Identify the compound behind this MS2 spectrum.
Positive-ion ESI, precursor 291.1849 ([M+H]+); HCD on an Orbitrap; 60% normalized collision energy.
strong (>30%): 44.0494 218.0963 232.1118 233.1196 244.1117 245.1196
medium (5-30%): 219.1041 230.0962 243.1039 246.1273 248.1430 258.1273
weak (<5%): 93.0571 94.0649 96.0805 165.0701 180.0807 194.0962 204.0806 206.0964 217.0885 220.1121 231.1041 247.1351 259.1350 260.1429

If [M+H]+ is correct, the neutral compound is 291.1849 - 1.0073 = 290.1776 Da.
Candidates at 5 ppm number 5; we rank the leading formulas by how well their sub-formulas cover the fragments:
C20H22N2 -2.3 ppm, 82%
C12H23F5N2 -1.8 ppm, 80%
C10H20F2N8 -0.9 ppm, 78%
C12H26N4O2S -0.1 ppm, 33%
C7H21F3N8O -4.9 ppm, 11%
The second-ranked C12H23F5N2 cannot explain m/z 194.0962, whereas C20H22N2 assigns it as C14H12N+.
Preferred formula C20H22N2 -- -2.3 ppm, RDBE 11, strongest fragment support.
Observed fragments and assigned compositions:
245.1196 C18H15N+, loss of C2H8N
244.1117 C18H14N+, loss of C2H9N
233.1196 C17H15N+, loss of C3H8N
218.0963 C16H12N+, loss of C4H11N
44.0494 C2H6N+, loss of C18H17N
Thus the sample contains Azatadine (C20H22N2), drawn as C1CN(C)CCC1=C1c2ccccc2CCc2cccnc21.
Class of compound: Organoheterocyclic compounds / Benzocycloheptapyridines
